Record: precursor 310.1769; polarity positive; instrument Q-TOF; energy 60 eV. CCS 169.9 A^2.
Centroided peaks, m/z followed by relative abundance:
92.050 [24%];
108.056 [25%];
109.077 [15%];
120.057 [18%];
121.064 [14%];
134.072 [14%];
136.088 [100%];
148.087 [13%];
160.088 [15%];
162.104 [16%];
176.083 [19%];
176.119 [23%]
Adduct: [M+H]+. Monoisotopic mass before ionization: 309.1689. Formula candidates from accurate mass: C12H24FN3O5 (-1.2 ppm), C8H20F5N7 (-1.3 ppm), C15H23N3O4 (+2.5 ppm), C13H25F2N3OS (+3.2 ppm); 20 CHNOPSFCl formulas within 10 ppm. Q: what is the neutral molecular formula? C15H23N3O4. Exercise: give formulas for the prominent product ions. 176.119 C10H14N3+, 136.088 C7H10N3+, 108.056 C5H6N3+. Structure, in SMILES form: CCOC1(c2nnc3n2CCC(C(=O)OC)CC3)CCOC1. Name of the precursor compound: methyl 3-(3-ethoxyoxolan-3-yl)-5H,6H,7H,8H,9H-[1,2,4]triazolo[4,3-a]azepine-7-carboxylate.
